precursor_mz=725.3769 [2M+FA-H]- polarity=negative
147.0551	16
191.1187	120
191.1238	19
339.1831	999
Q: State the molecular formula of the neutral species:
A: C19H24N4O2
Q: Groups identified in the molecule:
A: amide, benzene ring, imidazole
Q: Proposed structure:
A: CCC(C)NC(=O)c1ccc(NC(=O)C2CCn3cncc3C2)cc1
Q: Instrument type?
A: Bruker timsTOF Pro 2
Q: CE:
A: 60 eV
Q: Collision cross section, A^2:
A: 271.4
